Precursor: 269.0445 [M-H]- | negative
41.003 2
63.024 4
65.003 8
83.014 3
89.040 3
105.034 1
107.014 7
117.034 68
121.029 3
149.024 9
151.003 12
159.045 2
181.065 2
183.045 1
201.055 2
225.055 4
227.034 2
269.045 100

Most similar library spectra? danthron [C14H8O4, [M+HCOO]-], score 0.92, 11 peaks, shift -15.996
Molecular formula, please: C15H10O5
Major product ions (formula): 225.055 C14H9O3-, 151.003 C7H3O4-, 149.024 C8H5O3-, 117.034 C8H5O-, 63.024 C5H3-
Which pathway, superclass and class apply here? Shikimates and Phenylpropanoids / Flavonoids
Compound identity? apigenin
Structure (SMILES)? c1(O)cc(O)c2c(=O)cc(-c3ccc(O)cc3)oc2c1
Name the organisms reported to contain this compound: Matricaria chamomilla, Olea europaea, Brassica oleracea, Vitis vinifera and 563 more
Instrument: Orbitrap ID-X, MSn scans merged into one pseudo-MS2
Which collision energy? merged NCE 20/40/45/60
